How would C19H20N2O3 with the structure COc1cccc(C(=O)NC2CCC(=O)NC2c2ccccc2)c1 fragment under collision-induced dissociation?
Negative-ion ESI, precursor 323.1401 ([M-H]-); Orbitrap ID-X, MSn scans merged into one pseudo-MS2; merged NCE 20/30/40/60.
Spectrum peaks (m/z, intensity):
[41.003]=6 = C2HO-
[41.998]=60 = CNO-
[52.019]=8 = C3H2N-
[54.035]=3 = C3H4N-
[69.035]=5 = C4H5O-
[81.022]=6 = C4H3NO-
[82.030]=4 = C4H4NO-
[92.027]=18 = C6H4O-
[94.030]=2 = C5H4NO-
[129.058]=12 = C9H7N-
[150.056]=39 = C8H8NO2-
[157.053]=16 = C10H7NO-
[163.077]=11 = C10H11O2-
[172.077]=97 = C11H10NO-
[174.056]=6 = C10H8NO2-
[175.064]=4 = C10H9NO2-
[190.087]=73 = C11H12NO2-
[323.139]=100 = C19H19N2O3-
